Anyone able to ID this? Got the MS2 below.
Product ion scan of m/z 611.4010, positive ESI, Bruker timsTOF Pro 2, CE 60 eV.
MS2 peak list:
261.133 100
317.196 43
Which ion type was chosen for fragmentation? [2M+Na]+. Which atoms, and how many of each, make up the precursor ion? C30H52N8NaO4+. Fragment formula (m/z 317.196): C15H26N4NaO2+. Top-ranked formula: C15H26N4O2. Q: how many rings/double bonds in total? 5. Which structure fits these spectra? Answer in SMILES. CCC1OCCCC1C(=O)NCc1ncnn1C(C)(C)C. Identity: N-[(1-tert-butyl-1H-1,2,4-triazol-5-yl)methyl]-2-ethyloxane-3-carboxamide.
